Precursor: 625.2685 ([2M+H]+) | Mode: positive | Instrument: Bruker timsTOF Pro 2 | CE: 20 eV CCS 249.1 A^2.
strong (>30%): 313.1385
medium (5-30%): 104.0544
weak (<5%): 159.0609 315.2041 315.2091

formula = C15H21FN2O2S
groups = urea, thioether, benzene ring, aryl fluoride
smiles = CC(C)Oc1ccc(CNC(=O)N2CCSCC2)cc1F
